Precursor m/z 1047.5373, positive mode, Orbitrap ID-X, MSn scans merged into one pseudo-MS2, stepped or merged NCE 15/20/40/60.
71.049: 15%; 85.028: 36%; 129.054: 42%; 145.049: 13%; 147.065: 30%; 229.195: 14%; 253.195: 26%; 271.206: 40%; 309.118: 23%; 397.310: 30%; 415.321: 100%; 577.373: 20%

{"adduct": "[M+H]+", "formula": "C51H82O22", "rdbe": "11", "class": "Lipids and lipid-like molecules / Steroids and steroid derivatives", "np_class": "Terpenoids / Steroids", "groups": "alcohol; glycoside; steroid-type tetracycle", "name": "Pseudoprotogracillin", "smiles": "CC1=C(CCC(C)COC2OC(CO)C(O)C(O)C2O)OC2CC3C4CC=C5CC(OC6OC(CO)C(O)C(OC7OC(CO)C(O)C(O)C7O)C6OC6OC(C)C(O)C(O)C6O)CCC5(C)C4CCC3(C)C12", "reported_from": "Dioscorea futschauensis"}
